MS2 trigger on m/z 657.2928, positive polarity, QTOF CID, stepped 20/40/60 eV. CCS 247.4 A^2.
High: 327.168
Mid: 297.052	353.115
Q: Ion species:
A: [2M+H]+
Q: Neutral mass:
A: 328.1423
Q: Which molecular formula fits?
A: C18H20N2O4
Q: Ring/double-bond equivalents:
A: 10
